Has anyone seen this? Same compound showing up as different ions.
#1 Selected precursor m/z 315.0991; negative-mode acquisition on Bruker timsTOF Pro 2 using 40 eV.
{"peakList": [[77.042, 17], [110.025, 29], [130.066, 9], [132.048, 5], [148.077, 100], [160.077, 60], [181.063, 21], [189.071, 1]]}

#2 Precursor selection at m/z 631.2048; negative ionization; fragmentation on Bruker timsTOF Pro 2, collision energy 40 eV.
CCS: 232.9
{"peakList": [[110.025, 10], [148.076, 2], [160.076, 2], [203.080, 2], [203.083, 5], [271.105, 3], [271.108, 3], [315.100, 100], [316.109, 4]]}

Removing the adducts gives 316.1064 from 315.0991 as [M-H]-, 316.1060 from 631.2048 as [2M-H]-.
1. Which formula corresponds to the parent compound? C16H16N2O5
2. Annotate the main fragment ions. from the [2M-H]- precursor, 315.100 C16H15N2O5-; 203.083 C11H11N2O2-; 110.025 C5H4NO2-
3. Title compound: 4-({3-[(furan-2-yl)formamido]propanamido}methyl)benzoic acid
4. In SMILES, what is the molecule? c1(CNC(=O)CCNC(=O)c2ccco2)ccc(C(=O)O)cc1
